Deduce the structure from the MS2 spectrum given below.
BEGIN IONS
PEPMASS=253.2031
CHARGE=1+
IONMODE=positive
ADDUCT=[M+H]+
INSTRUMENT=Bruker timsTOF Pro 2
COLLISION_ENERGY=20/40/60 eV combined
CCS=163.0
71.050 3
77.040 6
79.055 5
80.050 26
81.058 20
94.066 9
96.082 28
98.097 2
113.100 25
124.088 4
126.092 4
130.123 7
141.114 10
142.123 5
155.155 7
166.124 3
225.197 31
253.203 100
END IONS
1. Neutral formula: C13H24N4O
2. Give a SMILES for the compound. CCC(NCc1cn(C(C)C)nn1)C1CCCO1
3. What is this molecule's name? [1-(oxolan-2-yl)propyl]({[1-(propan-2-yl)-1H-1,2,3-triazol-4-yl]methyl})amine
